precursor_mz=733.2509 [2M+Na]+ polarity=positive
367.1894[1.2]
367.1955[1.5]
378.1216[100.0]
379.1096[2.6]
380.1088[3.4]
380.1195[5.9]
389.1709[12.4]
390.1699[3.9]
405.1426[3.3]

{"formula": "C14H21N5O4S", "instrument": "Bruker timsTOF Pro 2", "collision_energy": "20 eV", "ccs": "266.7"}
